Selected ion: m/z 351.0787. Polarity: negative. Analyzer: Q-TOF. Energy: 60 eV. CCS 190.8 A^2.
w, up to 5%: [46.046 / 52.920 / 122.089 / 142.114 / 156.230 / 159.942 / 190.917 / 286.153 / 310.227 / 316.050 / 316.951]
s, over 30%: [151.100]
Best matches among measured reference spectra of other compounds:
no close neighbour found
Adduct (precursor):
[M-H]-
Which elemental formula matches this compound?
C16H18Cl2N4O
Which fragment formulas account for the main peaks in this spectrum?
151.100 C7H11N4-
SMILES:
O=C(CCc1ccc(Cl)cc1Cl)N1CCCC(c2nnc[nH]2)C1
